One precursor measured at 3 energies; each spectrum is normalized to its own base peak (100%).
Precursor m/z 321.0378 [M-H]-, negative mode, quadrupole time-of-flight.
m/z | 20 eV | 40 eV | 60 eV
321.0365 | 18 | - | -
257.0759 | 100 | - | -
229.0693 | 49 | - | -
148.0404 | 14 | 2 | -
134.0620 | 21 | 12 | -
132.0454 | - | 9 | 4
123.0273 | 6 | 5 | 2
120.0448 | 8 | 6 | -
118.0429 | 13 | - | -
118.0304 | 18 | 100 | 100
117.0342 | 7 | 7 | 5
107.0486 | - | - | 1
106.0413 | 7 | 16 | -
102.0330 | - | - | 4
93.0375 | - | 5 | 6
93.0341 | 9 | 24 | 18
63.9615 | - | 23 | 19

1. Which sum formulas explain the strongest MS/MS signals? 134.0620 C8H8NO-, 118.0304 C7H4NO-, 63.9615 O2S-
2. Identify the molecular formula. C14H14N2O3S2
3. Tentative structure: c1cc(CNS(=O)(=O)Cc2noc3ccccc23)sc1C
